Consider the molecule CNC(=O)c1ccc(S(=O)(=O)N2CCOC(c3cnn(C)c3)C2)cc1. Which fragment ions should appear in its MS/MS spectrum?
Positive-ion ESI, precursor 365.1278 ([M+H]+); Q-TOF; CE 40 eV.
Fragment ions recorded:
strong (>30%): 105.0345 [C7H5O+] 134.0608 [C8H8NO+] 136.0878 [C7H10N3+] 167.1062
medium (5-30%): 77.0391 [C6H5+] 84.0446 [C4H6NO+] 95.0609 [C5H7N2+] 103.0188 [C7H3O+] 106.0662 [C7H8N+] 107.0614 [C6H7N2+] 109.0767 [C6H9N2+] 125.0718 [C6H9N2O+] 164.0832 [C8H10N3O+] 166.0990 [C8H12N3O+] 198.0221 [C8H8NO3S+] 270.1248
Collision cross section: 175.5
